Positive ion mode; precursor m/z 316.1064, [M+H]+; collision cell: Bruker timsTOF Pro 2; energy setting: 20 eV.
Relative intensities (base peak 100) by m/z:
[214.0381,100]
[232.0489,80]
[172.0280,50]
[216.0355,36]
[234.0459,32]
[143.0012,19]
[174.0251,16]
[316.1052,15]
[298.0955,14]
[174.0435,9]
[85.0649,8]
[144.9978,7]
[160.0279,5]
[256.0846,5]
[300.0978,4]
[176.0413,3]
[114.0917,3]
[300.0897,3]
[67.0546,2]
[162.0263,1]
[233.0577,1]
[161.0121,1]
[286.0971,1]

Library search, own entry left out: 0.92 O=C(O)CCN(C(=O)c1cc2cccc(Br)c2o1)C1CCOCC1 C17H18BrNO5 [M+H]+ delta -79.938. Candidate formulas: C13H18ClN3O4 (+1.7 ppm), C12H18N3O5P (+2.3 ppm), C12H13N9S (-7.4 ppm), C12H15F2N5OS (+8.2 ppm), C11H17ClF3N3O2 (+9.5 ppm); 49 CHNOPSFCl formulas within 10 ppm. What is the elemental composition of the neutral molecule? C13H18ClN3O4. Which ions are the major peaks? 298.0955 C13H17ClN3O3+; 232.0489 C8H11ClN3O3+; 214.0381 C8H9ClN3O2+; 174.0435 C6H9ClN3O+; 172.0280 C6H7ClN3O+; 160.0279 C5H7ClN3O+; 143.0012 C5H4ClN2O+; 85.0649 C5H9O+. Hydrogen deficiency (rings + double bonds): 6. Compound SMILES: C1COCCC1N(CCC(=O)O)C(=O)c1nn(C)cc1Cl.
